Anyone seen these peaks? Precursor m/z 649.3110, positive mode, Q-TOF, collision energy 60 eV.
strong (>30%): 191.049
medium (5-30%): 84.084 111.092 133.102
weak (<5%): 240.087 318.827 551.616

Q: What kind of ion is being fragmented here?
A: [2M+H]+
Q: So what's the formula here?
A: C16H24N2O3S
Q: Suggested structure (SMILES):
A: Cc1cc(C)c(C)c(S(=O)(=O)NC2CCCCNC2=O)c1C
Q: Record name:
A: 2,3,5,6-tetramethyl-N-(2-oxoazepan-3-yl)benzene-1-sulfonamide
